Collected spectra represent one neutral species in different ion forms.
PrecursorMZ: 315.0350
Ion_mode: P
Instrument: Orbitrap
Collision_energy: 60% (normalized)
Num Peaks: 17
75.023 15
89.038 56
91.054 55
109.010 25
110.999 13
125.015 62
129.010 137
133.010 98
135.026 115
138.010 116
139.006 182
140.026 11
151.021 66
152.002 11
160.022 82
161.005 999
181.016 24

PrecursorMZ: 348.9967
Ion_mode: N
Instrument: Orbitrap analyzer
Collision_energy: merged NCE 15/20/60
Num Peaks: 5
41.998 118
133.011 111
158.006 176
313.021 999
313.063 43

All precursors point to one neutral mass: 314.0277 from 315.0350 as [M+H]+; 314.0273 from 348.9967 as [M+Cl]-.
What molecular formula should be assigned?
C16H11ClN2OS
Annotated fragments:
from the [M+H]+ precursor, 161.005 C9H5OS+; 160.022 C9H6NS+; 138.010 C7H5ClN+; 135.026 C8H7S+; 133.010 C8H5S+
Annotation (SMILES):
O=C(NN=Cc1cccc(Cl)c1)c1csc2ccccc12
